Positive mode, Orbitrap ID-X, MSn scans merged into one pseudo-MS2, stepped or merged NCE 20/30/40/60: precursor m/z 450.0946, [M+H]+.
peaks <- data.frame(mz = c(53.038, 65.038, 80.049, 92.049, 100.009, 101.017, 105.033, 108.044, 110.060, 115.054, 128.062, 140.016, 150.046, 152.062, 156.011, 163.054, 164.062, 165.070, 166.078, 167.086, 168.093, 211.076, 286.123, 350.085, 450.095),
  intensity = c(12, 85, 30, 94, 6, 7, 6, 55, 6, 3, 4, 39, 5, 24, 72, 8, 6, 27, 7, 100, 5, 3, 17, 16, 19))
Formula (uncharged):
C23H19N3O3S2
Any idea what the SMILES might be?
O=C(Nc1ccc(S(=O)(=O)Nc2nccs2)cc1)C(c1ccccc1)c1ccccc1
